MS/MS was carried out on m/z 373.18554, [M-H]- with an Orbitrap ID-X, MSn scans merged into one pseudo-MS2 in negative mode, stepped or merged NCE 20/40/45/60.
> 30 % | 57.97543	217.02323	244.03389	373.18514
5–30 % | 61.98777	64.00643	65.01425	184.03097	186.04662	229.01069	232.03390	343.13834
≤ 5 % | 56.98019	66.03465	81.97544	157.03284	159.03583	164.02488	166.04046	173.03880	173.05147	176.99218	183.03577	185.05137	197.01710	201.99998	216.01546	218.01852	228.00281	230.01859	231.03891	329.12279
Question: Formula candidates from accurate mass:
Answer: C14H32ClFN4O2S (+2.6 ppm), C20H27FN4S (-3.3 ppm), C10H22F4N10O (+3.7 ppm), C15H30F3N2O3P (-4.8 ppm); 32 CHNOPSFCl formulas within 5 ppm
Question: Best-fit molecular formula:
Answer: C20H27FN4S
Question: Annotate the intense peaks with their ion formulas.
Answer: 343.13834 C18H20FN4S-, 244.03389 C12H7FN3S-, 232.03390 C11H7FN3S-, 217.02323 C11H6FN2S-, 186.04662 C10H5FN3-, 184.03097 C10H3FN3-
Question: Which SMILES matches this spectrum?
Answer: CCN(CC)CCCC(C)Nc1c(C#N)c(SC)nc2ccc(F)cc12
